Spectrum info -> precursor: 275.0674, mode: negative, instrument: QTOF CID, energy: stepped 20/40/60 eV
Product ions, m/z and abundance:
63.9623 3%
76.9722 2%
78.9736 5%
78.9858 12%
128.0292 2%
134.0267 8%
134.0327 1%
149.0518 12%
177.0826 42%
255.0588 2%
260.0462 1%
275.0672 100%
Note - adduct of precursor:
[M-H]-
What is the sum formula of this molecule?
C11H14F2N2O2S
Main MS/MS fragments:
177.0826 C10H10FN2-; 149.0518 C8H6FN2-; 134.0267 C4H8NO2S-; 78.9858 CH3O2S-; 78.9736 HNO2S-
Structure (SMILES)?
c1cc(F)c(N2CCC(NS(C)(=O)=O)C2)c(F)c1
